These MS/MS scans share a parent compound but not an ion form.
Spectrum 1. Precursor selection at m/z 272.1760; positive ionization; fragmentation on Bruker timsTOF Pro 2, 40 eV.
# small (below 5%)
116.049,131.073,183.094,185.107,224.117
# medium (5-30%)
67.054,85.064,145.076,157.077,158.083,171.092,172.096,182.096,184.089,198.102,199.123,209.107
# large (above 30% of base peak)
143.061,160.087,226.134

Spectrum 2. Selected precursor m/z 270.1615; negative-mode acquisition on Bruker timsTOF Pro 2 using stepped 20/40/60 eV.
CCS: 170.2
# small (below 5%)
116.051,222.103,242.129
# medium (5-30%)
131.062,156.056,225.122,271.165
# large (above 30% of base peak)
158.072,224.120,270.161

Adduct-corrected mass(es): 271.1687 from 272.1760 as [M+H]+; 271.1688 from 270.1615 as [M-H]-.
FORMULA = C16H21N3O
FRAGMENTS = from the [M+H]+ precursor, 226.134 C14H16N3+, 199.123 C13H15N2+, 160.087 C9H10N3+, 143.061 C9H7N2+, 67.054 C5H7+
SMILES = CCOC1CCCC1Nc1ncnc2ccc(C)cc12
